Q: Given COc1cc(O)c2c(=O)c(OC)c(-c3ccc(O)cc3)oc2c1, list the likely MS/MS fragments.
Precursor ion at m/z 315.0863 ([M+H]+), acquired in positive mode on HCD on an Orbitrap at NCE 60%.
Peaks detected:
strong (>30%): 299.0549 257.0443 300.0627 271.0601 121.0283 229.0496
medium (5-30%): 272.0680 150.0310 201.0546 243.0652 270.0523 213.0545
